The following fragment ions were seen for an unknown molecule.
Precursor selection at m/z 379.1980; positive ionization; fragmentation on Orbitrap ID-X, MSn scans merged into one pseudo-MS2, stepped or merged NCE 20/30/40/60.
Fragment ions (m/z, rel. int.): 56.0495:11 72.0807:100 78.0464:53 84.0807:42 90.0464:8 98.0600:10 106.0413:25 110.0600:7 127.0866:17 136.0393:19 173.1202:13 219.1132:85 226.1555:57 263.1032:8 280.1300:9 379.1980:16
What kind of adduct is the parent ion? [M+H]+. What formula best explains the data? C18H26N4O5. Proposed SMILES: NC(CCCCNC(=O)OCc1ccc([N+](=O)[O-])cc1)C(=O)N1CCCC1.
